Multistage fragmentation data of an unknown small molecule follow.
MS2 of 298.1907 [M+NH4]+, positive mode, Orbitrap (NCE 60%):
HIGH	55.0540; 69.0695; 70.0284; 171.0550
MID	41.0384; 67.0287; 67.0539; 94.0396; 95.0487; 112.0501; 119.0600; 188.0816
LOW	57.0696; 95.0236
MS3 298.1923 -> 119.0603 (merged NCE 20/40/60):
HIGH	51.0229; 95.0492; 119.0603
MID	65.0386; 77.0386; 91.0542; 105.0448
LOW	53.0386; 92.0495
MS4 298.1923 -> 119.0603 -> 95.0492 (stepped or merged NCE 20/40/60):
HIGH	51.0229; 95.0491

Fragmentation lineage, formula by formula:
C18H24N3O+ -(C11H17NO)-> C7H7N2+
{"formula": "C18H20N2O", "smiles": "c1ccccc1C(N)C(=O)N1CCCc2ccccc2C1"}
